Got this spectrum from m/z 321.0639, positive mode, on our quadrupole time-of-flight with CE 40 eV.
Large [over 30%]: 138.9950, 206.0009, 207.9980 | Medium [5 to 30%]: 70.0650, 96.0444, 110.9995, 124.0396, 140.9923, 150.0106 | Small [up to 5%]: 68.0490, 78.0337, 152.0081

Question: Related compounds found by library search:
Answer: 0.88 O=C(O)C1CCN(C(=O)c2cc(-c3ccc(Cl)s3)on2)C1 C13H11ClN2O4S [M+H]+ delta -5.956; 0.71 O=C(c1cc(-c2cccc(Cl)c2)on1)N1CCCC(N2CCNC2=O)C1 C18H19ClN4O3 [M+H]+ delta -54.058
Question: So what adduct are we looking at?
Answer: [M+H]+
Question: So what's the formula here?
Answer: C15H13ClN2O4
Question: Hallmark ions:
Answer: 70.0650 = pyrrolinium (proline/pyrrolidine immonium)
Question: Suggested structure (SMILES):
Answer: c1cc(Cl)cc(-c2cc(C(=O)N3CCC(C(=O)O)C3)no2)c1
